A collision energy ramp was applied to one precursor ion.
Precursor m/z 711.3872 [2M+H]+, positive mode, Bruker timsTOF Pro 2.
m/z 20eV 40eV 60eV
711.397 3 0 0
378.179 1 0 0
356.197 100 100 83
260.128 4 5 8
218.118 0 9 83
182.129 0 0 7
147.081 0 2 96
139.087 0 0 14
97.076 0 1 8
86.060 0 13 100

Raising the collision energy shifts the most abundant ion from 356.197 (C20H26N3O3+) to 86.060 (C4H8NO+).
1. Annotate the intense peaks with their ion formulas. 356.197 C20H26N3O3+; 218.118 C13H16NO2+; 147.081 C10H11O+; 139.087 C7H11N2O+; 86.060 C4H8NO+
2. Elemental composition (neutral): C20H25N3O3
3. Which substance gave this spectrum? 3-(3,5-dimethyl-1H-pyrazol-4-yl)-4-(6-methoxy-2,3-dihydro-1H-indene-1-carbonyl)morpholine
4. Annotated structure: COc1ccc2c(c1)C(C(=O)N1CCOCC1c1c(C)n[nH]c1C)CC2
